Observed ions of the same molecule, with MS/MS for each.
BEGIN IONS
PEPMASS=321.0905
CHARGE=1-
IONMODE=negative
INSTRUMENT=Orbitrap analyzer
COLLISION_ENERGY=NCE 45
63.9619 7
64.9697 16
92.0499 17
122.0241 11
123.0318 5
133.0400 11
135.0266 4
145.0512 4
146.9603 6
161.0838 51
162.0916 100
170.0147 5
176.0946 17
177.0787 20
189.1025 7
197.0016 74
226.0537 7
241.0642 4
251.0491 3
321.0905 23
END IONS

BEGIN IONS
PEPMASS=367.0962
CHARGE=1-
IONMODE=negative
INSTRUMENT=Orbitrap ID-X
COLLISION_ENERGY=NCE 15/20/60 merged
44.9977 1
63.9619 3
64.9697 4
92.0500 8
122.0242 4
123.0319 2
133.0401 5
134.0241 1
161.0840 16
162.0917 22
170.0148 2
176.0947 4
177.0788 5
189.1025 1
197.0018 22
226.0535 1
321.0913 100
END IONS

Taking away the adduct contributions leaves 322.0978 from 321.0905 as [M-H]-, 322.0980 from 367.0962 as [M+HCOO]-.
Question: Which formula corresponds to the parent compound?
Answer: C15H18N2O4S
Question: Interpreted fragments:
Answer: from the [M-H]- precursor, 197.0016 C7H5N2O3S-; 162.0916 C10H12NO-; 161.0838 C10H11NO-; 92.0499 C6H6N-; 64.9697 HO2S-
Question: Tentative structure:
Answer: CCCC(=O)Nc1ccc(S(=O)(=O)NCc2ccco2)cc1
